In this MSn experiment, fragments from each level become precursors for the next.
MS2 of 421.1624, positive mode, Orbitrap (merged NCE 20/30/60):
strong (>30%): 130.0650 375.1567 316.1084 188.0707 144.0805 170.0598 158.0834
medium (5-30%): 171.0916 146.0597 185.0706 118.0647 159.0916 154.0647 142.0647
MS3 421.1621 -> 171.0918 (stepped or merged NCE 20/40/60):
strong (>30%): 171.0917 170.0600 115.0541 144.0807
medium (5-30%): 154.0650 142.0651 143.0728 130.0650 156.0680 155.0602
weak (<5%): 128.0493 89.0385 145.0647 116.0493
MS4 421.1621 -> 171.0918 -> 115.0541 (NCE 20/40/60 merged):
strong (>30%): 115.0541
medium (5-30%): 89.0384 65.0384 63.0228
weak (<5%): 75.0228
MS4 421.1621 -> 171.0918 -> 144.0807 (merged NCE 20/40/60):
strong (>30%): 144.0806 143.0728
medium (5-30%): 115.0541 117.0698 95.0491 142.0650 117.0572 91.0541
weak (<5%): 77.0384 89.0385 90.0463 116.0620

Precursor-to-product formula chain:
C21H21N6O4+ -(C10H10N4O4)-> C11H11N2+ -(C2H4N2)-> C9H7+
C21H21N6O4+ -(C10H10N4O4)-> C11H11N2+ -(CHN)-> C10H10N+
adduct: [M+H]+
formula: C21H20N6O4
smiles: Cn1nnc(-c2ccc(OCC(=O)NC(Cc3c[nH]c4ccccc34)C(=O)O)cc2)n1
